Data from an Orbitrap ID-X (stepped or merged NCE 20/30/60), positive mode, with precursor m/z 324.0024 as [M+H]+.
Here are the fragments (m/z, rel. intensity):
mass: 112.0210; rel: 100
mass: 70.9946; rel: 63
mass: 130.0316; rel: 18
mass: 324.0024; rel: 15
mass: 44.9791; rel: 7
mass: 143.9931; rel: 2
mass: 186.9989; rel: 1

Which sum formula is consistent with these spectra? C13H10ClN3OS2
Groups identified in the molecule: thioether; benzene ring; thiazole; aryl chloride
Proposed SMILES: Cc1nc(CSc2nnc(-c3ccc(Cl)cc3)o2)cs1
